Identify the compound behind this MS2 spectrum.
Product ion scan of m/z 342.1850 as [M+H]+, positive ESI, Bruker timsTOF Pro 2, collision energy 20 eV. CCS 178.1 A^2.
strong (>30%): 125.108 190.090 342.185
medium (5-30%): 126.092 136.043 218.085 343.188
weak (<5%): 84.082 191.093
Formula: C16H27N3O3S
Smiles: CCCS(=O)(=O)N1CCC(c2nc(C3CCCCC3)no2)CC1
Name: 4-(3-cyclohexyl-1,2,4-oxadiazol-5-yl)-1-(propane-1-sulfonyl)piperidine
